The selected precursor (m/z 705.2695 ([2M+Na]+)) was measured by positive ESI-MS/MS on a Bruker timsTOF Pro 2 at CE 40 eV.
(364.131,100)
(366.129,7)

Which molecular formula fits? C15H23N3O4S
Which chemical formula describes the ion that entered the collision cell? C30H46N6NaO8S2+
